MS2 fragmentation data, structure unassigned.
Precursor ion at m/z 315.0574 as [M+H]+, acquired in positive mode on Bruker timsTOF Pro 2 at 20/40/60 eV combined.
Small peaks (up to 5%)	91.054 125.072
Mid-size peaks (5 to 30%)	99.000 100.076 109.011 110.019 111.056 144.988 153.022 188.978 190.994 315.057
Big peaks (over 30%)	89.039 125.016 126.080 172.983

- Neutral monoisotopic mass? 314.0492
- Deduce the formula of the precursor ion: C13H16ClN2O3S+
- Product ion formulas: 172.983 C7H6ClOS+, 126.080 C6H10N2O+, 89.039 C7H5+
- Fragment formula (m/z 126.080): C6H10N2O+
- Interpret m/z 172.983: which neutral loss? C6H10N2O2
- Which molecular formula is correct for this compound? C13H15ClN2O3S
- In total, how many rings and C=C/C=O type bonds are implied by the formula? 7
- Substructure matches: aniline nitrogen, sulfonamide, benzene ring, aryl chloride
- Give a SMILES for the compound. CCc1onc(C)c1NS(=O)(=O)c1cc(C)ccc1Cl
